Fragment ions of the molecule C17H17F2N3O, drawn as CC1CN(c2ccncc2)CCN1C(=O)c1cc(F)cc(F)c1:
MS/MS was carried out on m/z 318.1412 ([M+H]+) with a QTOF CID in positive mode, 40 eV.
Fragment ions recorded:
80.050 = 42, 84.081 = 286, 93.058 = 162, 94.059 = 107, 95.061 = 66,
96.045 = 55, 107.061 = 109, 113.020 = 52, 120.068 = 44, 121.076 = 217,
135.092 = 460, 141.015 = 948, 166.047 = 54, 184.057 = 330, 224.089 = 999,
318.142 = 811
Collision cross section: 176.3
